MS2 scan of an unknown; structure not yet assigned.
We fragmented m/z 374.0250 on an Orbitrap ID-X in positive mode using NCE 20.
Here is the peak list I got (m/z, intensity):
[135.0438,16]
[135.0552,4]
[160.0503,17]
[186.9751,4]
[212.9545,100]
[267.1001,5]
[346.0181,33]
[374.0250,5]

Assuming [M+H]+, what neutral mass results? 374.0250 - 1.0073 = 373.0177 Da.
The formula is C15H12BrN5O2 (+0.8 ppm, RDBE 12).
Identify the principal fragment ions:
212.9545 C8H6BrO2+, loss of C7H7N5
186.9751 C7H8BrO+, loss of C8H5N5O
135.0438 C8H7O2+, loss of C7H6BrN5; methylenedioxybenzyl or methoxybenzoyl
Q: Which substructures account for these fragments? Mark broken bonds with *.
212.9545 *C(=O)c1cc(OC)ccc1Br
186.9751 *c1cc(OC)ccc1Br
135.0438 *C(=O)c1cc(OC)ccc1*
All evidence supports C15H12BrN5O2 with the connectivity COc1ccc(Br)c(C(=O)Nc2cccc(-c3nn[nH]n3)c2)c1.
